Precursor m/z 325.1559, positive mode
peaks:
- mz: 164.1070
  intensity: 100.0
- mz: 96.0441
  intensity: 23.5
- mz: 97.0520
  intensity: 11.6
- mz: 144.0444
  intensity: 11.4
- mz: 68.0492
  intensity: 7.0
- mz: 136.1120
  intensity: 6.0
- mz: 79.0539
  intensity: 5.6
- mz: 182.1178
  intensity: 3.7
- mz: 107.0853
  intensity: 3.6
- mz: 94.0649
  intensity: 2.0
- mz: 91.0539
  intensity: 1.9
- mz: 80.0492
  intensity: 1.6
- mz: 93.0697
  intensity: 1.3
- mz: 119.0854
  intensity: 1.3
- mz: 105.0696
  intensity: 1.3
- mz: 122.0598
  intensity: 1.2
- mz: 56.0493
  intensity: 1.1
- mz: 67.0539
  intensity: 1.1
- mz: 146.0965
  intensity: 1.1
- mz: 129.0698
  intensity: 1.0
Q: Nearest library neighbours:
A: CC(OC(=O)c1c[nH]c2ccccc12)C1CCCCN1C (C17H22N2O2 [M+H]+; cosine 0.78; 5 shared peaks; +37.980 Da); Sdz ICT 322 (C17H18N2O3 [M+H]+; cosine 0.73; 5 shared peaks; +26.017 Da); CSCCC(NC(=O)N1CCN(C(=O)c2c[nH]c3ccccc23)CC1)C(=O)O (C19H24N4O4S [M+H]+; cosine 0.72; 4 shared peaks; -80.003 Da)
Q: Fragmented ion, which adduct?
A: [M+H]+
Q: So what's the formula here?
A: C19H20N2O3
Q: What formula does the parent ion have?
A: C19H21N2O3+
Q: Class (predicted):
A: Organoheterocyclic compounds > Indoles and derivatives > Indolecarboxylic acids and derivatives
Q: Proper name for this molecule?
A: dolasetron
Q: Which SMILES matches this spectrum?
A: C1C(OC(=O)c2c[nH]c3ccccc23)CC2CC3CC1N2CC3=O
Q: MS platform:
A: Orbitrap ID-X
Q: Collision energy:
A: NCE 60
